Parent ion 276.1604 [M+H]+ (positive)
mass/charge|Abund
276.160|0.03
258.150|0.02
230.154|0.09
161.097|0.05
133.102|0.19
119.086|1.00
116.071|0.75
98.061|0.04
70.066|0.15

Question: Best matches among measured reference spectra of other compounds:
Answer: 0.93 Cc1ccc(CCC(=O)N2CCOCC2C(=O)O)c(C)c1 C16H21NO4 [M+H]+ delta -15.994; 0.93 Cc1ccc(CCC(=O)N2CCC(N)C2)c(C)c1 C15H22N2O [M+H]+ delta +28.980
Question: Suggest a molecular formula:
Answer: C16H21NO3
Question: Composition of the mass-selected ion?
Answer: C16H22NO3+
Question: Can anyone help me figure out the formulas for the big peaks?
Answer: 230.154 C15H20NO+; 161.097 C11H13O+; 133.102 C10H13+; 119.086 C9H11+; 116.071 C5H10NO2+; 98.061 C5H8NO+; 70.066 C4H8N+
Question: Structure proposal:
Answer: Cc1ccc(CCC(=O)NC2(C(=O)O)CCC2)c(C)c1
Question: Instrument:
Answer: Bruker timsTOF Pro 2
Question: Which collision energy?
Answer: 20 eV
